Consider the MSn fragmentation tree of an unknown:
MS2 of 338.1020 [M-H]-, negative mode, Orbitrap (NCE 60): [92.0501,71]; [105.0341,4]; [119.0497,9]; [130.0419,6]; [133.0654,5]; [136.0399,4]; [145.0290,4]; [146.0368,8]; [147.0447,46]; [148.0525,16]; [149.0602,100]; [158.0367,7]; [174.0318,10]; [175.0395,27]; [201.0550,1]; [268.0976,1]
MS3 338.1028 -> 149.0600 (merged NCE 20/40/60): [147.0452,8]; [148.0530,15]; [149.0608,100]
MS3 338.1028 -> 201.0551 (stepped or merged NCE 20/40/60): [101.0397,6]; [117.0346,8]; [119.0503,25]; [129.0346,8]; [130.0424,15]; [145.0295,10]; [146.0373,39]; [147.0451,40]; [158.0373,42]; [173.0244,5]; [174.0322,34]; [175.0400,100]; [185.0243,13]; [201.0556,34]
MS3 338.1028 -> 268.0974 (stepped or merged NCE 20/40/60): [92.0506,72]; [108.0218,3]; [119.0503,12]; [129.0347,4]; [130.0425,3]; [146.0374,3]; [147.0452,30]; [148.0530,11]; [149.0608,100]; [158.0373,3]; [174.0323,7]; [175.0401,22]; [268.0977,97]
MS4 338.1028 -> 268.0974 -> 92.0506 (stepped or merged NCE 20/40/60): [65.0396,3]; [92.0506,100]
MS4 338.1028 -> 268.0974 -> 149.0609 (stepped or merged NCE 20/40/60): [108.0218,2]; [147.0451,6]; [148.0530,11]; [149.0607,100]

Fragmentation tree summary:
C19H16NO5- -(C10H7NO3)-> C9H9O2-
C19H16NO5- -(C7H7NO2)-> C12H9O3-
C19H16NO5- -(C3H2O2)-> C16H14NO3- -(C10H8O3)-> C6H6N-
C19H16NO5- -(C3H2O2)-> C16H14NO3- -(C7H5NO)-> C9H9O2-
Determine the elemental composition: C19H17NO5. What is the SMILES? O=C(O)c1ccc(NC(=O)C2CC2c2ccc3c(c2)OCCO3)cc1.
